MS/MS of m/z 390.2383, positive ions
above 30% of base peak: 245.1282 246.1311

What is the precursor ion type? [M+H]+. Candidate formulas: C21H31N3O4 (-1.1 ppm), C15H32N7O3P (+1.5 ppm), C22H32FN3S (+2.4 ppm), C14H28FN9O3 (+2.9 ppm), C18H32FN3O5 (-4.0 ppm); 21 CHNOPSFCl formulas within 5 ppm. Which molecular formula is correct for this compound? C21H31N3O4. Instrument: Orbitrap ID-X. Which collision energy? 60% (normalized).
